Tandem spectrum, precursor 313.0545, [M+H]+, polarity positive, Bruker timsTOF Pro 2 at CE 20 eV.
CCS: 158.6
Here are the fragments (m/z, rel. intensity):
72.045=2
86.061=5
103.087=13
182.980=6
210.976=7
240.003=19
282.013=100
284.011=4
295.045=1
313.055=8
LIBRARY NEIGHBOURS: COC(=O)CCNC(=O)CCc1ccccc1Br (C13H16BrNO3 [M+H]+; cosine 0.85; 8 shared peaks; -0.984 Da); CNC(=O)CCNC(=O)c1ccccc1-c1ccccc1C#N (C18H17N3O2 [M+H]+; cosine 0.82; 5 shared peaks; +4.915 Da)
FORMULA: C13H17BrN2O2
SMILES: C(Cc1ccc(Br)cc1)C(=O)NCCC(=O)NC
NAME: 3-[3-(4-bromophenyl)propanamido]-N-methylpropanamide
